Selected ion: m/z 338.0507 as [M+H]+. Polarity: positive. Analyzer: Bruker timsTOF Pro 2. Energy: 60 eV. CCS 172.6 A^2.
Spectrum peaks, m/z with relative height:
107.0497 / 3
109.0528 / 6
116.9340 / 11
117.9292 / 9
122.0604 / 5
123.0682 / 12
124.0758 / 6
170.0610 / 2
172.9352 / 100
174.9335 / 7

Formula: C14H16BrN3O2
Smiles: Cc1cc(OC(C)C)ccc1NC(=O)c1[nH]ncc1Br
